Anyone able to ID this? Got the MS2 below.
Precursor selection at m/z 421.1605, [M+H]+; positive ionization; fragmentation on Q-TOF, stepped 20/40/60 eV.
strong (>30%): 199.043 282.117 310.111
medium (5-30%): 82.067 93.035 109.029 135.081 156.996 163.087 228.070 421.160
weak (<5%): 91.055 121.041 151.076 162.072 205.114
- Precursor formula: C21H26FN2O4S+
- Fragment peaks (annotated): 310.111 C15H20NO4S+, 162.072 C10H9FN+, 82.067 C5H8N+
- m/z 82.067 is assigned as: C5H8N+
- Which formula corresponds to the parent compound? C21H25FN2O4S
- functional_groups: amide, sulfonamide, benzene ring, piperidine, aryl fluoride
- Molecular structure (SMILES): CCCOc1ccc(S(=O)(=O)N2CCC(C(=O)Nc3ccc(F)cc3)CC2)cc1
